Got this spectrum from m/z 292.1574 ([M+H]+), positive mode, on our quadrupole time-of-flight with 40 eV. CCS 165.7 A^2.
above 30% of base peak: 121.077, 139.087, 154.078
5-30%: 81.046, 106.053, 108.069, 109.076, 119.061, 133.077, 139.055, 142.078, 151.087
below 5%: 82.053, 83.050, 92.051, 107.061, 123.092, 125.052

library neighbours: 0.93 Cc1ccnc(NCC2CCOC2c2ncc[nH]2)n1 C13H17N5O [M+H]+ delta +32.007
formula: C14H18FN5O
precursor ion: C14H19FN5O+
groups: imidazole; pyrimidine; aryl fluoride
smiles: CCc1ncnc(NCC2CCOC2c2ncc[nH]2)c1F
